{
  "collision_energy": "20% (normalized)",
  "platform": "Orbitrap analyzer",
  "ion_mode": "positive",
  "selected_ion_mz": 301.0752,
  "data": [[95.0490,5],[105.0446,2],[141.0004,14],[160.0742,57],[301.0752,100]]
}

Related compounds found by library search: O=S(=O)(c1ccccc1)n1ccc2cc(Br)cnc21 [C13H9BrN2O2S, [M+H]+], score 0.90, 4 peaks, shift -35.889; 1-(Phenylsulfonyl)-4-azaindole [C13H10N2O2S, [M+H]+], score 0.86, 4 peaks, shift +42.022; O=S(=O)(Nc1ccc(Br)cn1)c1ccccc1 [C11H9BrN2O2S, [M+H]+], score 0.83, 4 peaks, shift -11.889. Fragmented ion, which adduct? [M+H]+. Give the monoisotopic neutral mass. 300.0681. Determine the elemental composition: C14H12N4O2S. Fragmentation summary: 160.0742 C8H8N4+; 141.0004 C6H5O2S+. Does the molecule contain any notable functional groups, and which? benzene ring. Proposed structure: Nc1nc(-c2ccccc2)nn1S(=O)(=O)c1ccccc1.
